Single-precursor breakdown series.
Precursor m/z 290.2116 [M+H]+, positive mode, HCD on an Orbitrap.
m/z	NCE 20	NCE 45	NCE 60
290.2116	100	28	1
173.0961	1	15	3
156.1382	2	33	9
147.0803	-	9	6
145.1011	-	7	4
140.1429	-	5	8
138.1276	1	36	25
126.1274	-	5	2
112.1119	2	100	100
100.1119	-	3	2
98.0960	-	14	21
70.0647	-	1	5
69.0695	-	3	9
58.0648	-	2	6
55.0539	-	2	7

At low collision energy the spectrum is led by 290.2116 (C18H28NO2+); at high energy, 112.1119 (C7H14N+) takes over.
{"formula": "C18H27NO2", "smiles": "C1CCc2ccc(OCC(O)CN3CCCC(C)C3)cc21"}
